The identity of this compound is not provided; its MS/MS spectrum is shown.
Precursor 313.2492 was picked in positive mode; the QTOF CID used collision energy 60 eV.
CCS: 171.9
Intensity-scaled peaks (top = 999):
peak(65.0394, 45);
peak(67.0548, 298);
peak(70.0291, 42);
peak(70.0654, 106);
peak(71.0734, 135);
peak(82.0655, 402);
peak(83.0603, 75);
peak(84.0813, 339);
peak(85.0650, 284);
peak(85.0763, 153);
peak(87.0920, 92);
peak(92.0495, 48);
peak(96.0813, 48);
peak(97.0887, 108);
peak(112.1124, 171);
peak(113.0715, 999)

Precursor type [M+H]+; M(neutral) = 313.2492 - 1.0073 = 312.2419 Da.
We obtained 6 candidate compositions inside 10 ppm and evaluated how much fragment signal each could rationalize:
C17H32N2O3 +2.0 ppm, 99%
C15H29FN6 -5.9 ppm, 69%
C10H29FN8O2 +7.0 ppm, 8%
C12H30F2N6O -9.6 ppm, 8%
C15H31F3N2O +9.8 ppm, 8%
Scoring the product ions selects C17H32N2O3 (mass error +2.0 ppm, RDBE 3).
Proposed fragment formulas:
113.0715 C5H9N2O+, loss of C12H24O2
112.1124 C7H14N+, loss of C10H19NO3
97.0887 C6H11N+, loss of C11H22NO3
85.0763 C4H9N2+, loss of C13H24O3
85.0650 C5H9O+, loss of C12H24N2O2
84.0813 C5H10N+, loss of C12H23NO3
82.0655 C5H8N+, loss of C12H25NO3
71.0734 C4H9N+, loss of C13H24NO3
67.0548 C5H7+, loss of C12H26N2O3
Bond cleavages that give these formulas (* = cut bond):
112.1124 *CC(C)C(C*)N(C)C
85.0650 *CC1CCCO1
82.0655 *C1CN(*)CC1C
71.0734 *CC(*)N(C)C
So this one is 1-[3-(dimethylamino)-4-methylpyrrolidin-1-yl]-3-methyl-2-[(oxolan-2-yl)methoxy]butan-1-one, C17H32N2O3, with SMILES CC(C)C(OCC1CCCO1)C(=O)N1CC(C)C(N(C)C)C1.
